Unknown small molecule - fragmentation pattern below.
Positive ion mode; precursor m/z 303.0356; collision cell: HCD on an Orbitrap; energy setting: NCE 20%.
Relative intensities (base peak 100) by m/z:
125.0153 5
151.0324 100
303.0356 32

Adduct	[M+H]+
Formula	C15H11ClN2OS
Smiles	O=C(Cc1ccccc1Cl)Nc1nc2ccccc2s1
